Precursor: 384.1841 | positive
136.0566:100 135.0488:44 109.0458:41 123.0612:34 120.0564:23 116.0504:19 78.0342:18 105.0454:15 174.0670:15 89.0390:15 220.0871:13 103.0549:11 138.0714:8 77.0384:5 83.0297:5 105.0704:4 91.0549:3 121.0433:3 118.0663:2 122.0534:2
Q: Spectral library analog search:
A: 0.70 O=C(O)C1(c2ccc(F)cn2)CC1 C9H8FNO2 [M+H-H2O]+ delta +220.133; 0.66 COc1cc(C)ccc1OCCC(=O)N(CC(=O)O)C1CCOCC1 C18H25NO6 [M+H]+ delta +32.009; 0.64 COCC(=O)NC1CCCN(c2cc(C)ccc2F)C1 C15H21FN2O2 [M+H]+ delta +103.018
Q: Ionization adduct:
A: [M+H]+
Q: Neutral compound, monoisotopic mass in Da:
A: 383.1758
Q: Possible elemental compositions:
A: C17H31F2NO2S2 (+1.0 ppm), C20H22FN5O2 (+2.8 ppm), C23H21N5O (+5.8 ppm), C14H26F5NO5 (+9.7 ppm); 64 CHNOPSFCl formulas within 10 ppm
Q: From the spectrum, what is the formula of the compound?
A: C20H22FN5O2
Q: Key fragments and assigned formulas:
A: 136.0566 C8H7FN+; 135.0488 C8H6FN+; 123.0612 C8H8F+; 109.0458 C7H6F+; 78.0342 C5H4N+
Q: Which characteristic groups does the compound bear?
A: amide; tertiary amine; benzene ring; pyridine; aryl fluoride
Q: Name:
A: N-({3-[(dimethylamino)methyl]-4-fluorophenyl}methyl)-3-[3-(pyridin-2-yl)-1,2,4-oxadiazol-5-yl]propanamide
Q: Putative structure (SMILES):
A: CN(C)Cc1cc(CNC(=O)CCc2nc(-c3ccccn3)no2)ccc1F
Q: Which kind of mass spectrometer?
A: Bruker timsTOF Pro 2
Q: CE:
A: 60 eV
Q: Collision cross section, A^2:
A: 179.4
